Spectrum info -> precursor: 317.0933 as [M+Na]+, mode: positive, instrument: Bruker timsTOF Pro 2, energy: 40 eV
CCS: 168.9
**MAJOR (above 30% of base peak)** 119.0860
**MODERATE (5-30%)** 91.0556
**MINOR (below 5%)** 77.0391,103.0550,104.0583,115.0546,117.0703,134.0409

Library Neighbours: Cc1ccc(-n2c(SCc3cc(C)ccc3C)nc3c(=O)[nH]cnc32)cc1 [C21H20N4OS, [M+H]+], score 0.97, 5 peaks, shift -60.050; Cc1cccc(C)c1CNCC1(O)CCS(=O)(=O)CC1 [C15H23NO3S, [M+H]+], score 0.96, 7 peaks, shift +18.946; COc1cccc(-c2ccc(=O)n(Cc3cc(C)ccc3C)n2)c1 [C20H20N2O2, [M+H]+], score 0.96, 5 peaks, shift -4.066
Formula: C14H18N2O3S
Groups: sulfone, benzene ring
Smiles: Cc1ccc(C)c(CS(=O)(=O)C(C)c2nnc(C)o2)c1
